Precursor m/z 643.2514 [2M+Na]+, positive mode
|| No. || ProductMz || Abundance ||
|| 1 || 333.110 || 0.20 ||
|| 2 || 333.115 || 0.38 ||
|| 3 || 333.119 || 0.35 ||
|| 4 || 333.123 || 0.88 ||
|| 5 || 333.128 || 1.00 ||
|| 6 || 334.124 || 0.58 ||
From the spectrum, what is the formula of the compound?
C18H18N2O3
Ion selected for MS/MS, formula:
C36H36N4NaO6+
Instrument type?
Bruker timsTOF Pro 2
Collision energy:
40 eV
CCS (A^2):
236.6
